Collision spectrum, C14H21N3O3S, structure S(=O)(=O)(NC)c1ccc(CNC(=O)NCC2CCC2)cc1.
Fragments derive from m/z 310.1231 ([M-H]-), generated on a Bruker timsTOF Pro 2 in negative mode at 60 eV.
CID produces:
strong (>30%): 63.963 [O2S-] 64.970 [HO2S-] 93.997 [CH4NO2S-] 103.043 [C7H5N-] 118.067 [C8H8N-]
medium (5-30%): 139.992 145.041 [C8H5N2O-] 199.055 [C8H11N2O2S-]
weak (<5%): 77.040 [C6H5-] 105.033 106.067 [C7H8N-] 116.048 116.051 [C8H6N-] 118.031 135.091 139.996 [C6H4O2S-] 170.025 170.030 [C7H8NO2S-] 170.034
Collision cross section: 176.8
